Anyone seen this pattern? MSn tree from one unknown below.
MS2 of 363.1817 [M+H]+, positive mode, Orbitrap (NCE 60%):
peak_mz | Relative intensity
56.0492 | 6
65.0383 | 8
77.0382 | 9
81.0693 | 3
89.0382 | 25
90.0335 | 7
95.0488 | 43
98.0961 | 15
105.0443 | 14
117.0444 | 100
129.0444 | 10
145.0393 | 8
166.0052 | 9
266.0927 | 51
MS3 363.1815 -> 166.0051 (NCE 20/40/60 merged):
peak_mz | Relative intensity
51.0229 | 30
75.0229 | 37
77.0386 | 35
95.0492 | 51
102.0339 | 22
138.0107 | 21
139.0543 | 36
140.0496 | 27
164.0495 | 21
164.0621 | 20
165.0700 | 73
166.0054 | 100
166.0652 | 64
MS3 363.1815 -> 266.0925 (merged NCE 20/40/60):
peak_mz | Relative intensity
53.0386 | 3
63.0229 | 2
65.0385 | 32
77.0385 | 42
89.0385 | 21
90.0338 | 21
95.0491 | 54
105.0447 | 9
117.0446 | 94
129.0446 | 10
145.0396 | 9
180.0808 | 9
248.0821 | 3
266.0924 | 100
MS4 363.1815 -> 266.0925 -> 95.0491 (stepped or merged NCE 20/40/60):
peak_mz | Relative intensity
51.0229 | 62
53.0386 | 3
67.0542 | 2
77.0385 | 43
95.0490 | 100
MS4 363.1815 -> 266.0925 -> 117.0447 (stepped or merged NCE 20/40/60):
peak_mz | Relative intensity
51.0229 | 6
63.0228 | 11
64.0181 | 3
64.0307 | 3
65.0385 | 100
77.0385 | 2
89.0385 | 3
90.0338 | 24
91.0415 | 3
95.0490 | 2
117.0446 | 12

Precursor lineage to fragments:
C21H23N4O2+ -(C6H11N)-> C15H12N3O2+ -(C9H5N3O)-> C6H7O+
formula	C21H22N4O2
smiles	N1(C(=O)c2nc(-c3ccccc3)n(-c3ccccc3)n2)CC(C)OC(C)C1
